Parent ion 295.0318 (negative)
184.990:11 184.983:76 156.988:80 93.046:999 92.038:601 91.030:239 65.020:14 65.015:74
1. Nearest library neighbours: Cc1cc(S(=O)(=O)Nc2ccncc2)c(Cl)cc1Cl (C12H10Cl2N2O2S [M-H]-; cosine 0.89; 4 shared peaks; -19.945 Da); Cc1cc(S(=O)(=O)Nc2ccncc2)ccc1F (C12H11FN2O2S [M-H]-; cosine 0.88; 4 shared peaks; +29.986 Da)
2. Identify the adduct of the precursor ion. [M-H]-
3. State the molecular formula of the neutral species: C13H13ClN2O2S
4. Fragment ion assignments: 184.983 C8H6ClOS-; 156.988 C7H6ClS-; 93.046 C5H5N2-; 92.038 C5H4N2-; 91.030 C5H3N2-
5. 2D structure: Cc1cc(S(=O)(=O)Nc2ccncc2)c(C)cc1Cl
6. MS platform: Bruker timsTOF Pro 2
7. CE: 60 eV
8. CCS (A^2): 163.4
